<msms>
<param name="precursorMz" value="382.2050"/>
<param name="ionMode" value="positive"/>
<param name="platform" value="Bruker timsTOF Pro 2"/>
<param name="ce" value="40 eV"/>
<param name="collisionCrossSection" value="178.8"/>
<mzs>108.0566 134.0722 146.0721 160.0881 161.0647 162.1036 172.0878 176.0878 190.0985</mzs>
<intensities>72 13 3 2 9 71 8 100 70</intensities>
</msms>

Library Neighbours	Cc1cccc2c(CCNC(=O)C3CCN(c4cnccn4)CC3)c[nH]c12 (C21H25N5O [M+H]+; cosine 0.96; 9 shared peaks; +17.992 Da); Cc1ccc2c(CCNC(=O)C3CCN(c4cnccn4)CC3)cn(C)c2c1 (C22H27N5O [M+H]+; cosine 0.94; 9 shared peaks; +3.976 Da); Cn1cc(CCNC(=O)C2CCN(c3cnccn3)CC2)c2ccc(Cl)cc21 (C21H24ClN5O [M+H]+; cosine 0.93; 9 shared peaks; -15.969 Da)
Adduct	[M+H]+
Formula	C21H24FN5O
Fragments	190.0985 C10H12N3O+, 176.0878 C11H11FN+, 161.0647 C10H8FN+
Groups	amide, benzene ring, indole, piperidine, aryl fluoride
Smiles	Cn1cc(CCNC(=O)C2CCN(c3cnccn3)CC2)c2ccc(F)cc21
Name	N-[2-(6-fluoro-1-methyl-1H-indol-3-yl)ethyl]-1-(pyrazin-2-yl)piperidine-4-carboxamide
